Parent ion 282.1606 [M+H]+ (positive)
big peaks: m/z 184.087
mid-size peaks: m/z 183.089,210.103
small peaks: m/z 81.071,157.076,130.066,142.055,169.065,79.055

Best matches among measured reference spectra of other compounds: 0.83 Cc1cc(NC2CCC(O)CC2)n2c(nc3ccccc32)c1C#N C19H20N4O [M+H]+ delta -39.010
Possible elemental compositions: C17H19N3O (+1.8 ppm), C7H17F2N9O (+3.2 ppm), C9H23N5O3S (+4.1 ppm), C12H19F4N3 (+6.4 ppm); 14 CHNOPSFCl formulas within 10 ppm
Chemical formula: C17H19N3O
Top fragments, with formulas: 210.103 C13H12N3+; 184.087 C11H10N3+; 157.076 C10H9N2+; 81.071 C6H9+
Functional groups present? alcohol, nitrile, benzene ring, pyridine
Any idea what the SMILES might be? Cc1ccc2ncc(C#N)c(NC3CC(O)C3(C)C)c2c1
MS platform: Bruker timsTOF Pro 2
Energy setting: 40 eV
Collision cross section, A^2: 170.2
